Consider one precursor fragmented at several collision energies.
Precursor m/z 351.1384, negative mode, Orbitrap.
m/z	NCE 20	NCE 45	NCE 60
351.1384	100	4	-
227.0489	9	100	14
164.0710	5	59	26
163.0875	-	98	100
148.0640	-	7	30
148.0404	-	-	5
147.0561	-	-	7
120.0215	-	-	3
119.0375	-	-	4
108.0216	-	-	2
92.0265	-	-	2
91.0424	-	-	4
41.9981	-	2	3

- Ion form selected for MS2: [M-H]-
- Provide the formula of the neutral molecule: C17H24N2O4S
- Translate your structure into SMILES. CN(C)C(=O)c1ccc(S(=O)(=O)NC(=O)C2C(C)(C)C2(C)C)cc1
